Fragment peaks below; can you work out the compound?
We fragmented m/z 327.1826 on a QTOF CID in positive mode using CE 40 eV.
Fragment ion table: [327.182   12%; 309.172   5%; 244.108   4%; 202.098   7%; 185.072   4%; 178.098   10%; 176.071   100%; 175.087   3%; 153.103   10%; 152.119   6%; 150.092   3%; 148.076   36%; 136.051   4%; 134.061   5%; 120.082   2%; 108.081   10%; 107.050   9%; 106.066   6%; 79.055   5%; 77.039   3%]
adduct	[M+H]+
precursor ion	C18H23N4O2+
neutral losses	H2O (water) to 309.172
formula	C18H22N4O2
name	3-acetamido-4-methyl-N-[2-(2-methylpropyl)pyrimidin-5-yl]benzamide
smiles	CC(=O)Nc1cc(C(=O)Nc2cnc(CC(C)C)nc2)ccc1C
